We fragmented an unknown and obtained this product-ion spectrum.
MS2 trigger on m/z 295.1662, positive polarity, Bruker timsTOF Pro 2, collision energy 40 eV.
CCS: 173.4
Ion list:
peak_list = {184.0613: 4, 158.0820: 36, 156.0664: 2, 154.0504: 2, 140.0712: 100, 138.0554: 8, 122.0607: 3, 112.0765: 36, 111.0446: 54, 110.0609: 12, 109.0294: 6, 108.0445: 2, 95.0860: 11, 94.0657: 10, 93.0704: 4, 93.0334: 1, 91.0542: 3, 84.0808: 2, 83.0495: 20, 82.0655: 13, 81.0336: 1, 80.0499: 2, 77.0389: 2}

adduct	[M+H]+
formula	C15H22N2O4
smiles	O=C(NC1CC2(CCC2)C1)N1CC2COCC2(C(=O)O)C1
